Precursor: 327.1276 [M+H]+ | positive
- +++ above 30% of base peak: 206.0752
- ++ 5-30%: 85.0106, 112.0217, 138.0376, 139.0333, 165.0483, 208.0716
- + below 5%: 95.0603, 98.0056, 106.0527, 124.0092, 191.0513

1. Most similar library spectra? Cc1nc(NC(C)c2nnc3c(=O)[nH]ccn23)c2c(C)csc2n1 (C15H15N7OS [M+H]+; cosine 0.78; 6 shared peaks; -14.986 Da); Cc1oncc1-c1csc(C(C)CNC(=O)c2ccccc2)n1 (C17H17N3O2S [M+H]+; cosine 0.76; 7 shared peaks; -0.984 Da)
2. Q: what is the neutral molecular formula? C17H18N4OS
3. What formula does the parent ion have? C17H19N4OS+
4. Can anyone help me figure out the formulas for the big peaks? 206.0752 C10H12N3S+; 139.0333 C6H7N2S+
5. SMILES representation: Cn1cc(-c2csc(C(C)(C)NC(=O)c3ccccc3)n2)cn1
6. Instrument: Bruker timsTOF Pro 2
7. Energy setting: stepped 20/40/60 eV
8. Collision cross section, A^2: 179.3
